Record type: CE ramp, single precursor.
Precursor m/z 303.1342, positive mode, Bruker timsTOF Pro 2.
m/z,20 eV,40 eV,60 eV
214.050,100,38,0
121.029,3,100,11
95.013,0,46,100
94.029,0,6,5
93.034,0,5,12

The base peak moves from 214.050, C12H8NO3+, at the lowest energy to 95.013, C5H3O2+, at the highest.
What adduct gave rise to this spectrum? [M+H]+. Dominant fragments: 214.050 C12H8NO3+, 95.013 C5H3O2+. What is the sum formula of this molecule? C16H18N2O4. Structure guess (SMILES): CCC(CO)NC(=O)c1ccc(NC(=O)c2ccco2)cc1.
